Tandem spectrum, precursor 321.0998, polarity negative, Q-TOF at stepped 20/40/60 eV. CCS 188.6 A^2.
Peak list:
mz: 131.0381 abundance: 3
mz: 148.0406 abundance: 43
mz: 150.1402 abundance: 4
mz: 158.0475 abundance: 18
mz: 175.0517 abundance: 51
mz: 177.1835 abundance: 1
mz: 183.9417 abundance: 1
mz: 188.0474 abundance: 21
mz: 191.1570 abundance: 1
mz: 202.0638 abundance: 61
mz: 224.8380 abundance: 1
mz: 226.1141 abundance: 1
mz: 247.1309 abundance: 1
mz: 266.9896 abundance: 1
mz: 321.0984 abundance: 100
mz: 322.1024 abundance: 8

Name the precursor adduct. [M-H]-
What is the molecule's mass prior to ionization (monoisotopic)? 322.1066
Elemental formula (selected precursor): C17H13N4O3-
Annotated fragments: 202.0638 C10H8N3O2-, 188.0474 C9H6N3O2-, 158.0475 C9H6N2O-
Determine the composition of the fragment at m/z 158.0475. C9H6N2O-
The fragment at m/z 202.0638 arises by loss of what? C7H5NO
Q: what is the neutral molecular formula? C17H14N4O3
DBE: 13
What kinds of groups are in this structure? amide; nitro; benzene ring; pyrazole
Report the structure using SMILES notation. O=C(Cn1cc(-c2ccc([N+](=O)[O-])cc2)cn1)Nc1ccccc1
What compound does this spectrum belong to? 2-[4-(4-nitrophenyl)-1H-pyrazol-1-yl]-N-phenylacetamide
